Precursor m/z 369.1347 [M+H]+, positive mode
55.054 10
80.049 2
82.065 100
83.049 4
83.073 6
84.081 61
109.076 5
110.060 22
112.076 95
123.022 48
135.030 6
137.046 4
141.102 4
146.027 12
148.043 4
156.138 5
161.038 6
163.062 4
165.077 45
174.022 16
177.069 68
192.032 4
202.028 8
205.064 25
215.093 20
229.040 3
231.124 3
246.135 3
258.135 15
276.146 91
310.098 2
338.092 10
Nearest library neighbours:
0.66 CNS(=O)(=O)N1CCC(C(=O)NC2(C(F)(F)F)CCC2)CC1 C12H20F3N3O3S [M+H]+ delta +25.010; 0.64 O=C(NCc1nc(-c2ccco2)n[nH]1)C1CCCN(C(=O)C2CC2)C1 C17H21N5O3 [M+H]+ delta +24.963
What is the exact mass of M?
368.1267
Which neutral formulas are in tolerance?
C15H21F4N2O2P (-0.7 ppm), C22H24OS2 (+1.5 ppm), C14H20N6O4S (+2.0 ppm); 53 CHNOPSFCl formulas within 5 ppm
State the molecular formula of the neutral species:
C14H20N6O4S
Structurally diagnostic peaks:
84.081 = tetrahydropyridinium (piperidine type)
Any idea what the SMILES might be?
CCOc1cnc(-c2noc(C3CCN(S(=O)(=O)NC)CC3)n2)cn1
Which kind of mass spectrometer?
Orbitrap ID-X
Energy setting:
NCE 30%
